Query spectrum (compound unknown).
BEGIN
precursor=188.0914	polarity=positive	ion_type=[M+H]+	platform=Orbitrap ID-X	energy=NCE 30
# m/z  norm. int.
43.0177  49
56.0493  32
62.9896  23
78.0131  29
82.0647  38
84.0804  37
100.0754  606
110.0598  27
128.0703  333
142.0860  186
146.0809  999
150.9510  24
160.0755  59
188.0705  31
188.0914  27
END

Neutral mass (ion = [M+H]+): 188.0914 - 1.0073 = 187.0841 Da.
A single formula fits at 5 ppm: C8H13NO4 (-1.8 ppm; RDBE 3).
Subformula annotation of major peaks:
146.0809 C6H12NO3+, loss of ketene (C2H2O)
142.0860 C7H12NO2+, loss of formic acid (or H2O + CO) (CH2O2)
128.0703 C6H10NO2+, loss of C2H4O2
100.0754 C5H10NO+, loss of C3H4O3
84.0804 C5H10N+, loss of C3H4O4; tetrahydropyridinium (piperidine type)
82.0647 C5H8N+, loss of C3H6O4
43.0177 C2H3O+, loss of C6H11NO3
Fragment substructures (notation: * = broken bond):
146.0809 *N1CCCC(O)(C(=O)O)C1
142.0860 *C1(O)CCCN(C(C)=O)C1
Verdict: 1-acetyl-3-hydroxypiperidine-3-carboxylic acid, formula C8H13NO4, SMILES CC(=O)N1CCCC(O)(C(=O)O)C1.
